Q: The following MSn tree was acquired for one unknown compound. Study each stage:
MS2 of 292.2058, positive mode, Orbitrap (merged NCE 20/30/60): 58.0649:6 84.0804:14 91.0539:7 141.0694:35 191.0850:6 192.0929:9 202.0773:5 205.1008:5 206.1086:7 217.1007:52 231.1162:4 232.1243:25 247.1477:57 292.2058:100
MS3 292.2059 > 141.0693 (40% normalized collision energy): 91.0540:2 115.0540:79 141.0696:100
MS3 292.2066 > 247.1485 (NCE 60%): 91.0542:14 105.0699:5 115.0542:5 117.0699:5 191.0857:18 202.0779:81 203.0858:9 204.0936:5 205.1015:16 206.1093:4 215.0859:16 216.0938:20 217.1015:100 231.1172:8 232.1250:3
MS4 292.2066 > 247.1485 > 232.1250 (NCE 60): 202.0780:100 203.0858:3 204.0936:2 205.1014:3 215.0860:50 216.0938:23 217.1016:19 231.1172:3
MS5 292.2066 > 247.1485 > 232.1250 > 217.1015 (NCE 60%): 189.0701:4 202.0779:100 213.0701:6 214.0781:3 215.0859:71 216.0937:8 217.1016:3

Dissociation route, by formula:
C21H26N+ -(C10H17N)-> C11H9+
C21H26N+ -(C2H7N)-> C19H19+ -(CH3)-> C18H16+ -(CH3)-> C17H13+
{"adduct": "[M+H]+", "formula": "C21H25N", "class": "Anthracenes", "smiles": "CN(C)CCC=C1c2ccccc2C(C)(C)c2ccccc21", "name": "Melitracen"}
